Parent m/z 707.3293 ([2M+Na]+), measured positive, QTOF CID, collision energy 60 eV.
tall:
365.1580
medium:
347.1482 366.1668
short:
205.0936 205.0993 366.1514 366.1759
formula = C18H22N4O3
fragments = 365.1580 C18H22N4NaO3+; 347.1482 C18H20N4NaO2+
smiles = CCC(C(=O)NCc1noc(-c2ccccc2C)n1)N1CCCC1=O
name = N-{[5-(2-methylphenyl)-1,2,4-oxadiazol-3-yl]methyl}-2-(2-oxopyrrolidin-1-yl)butanamide
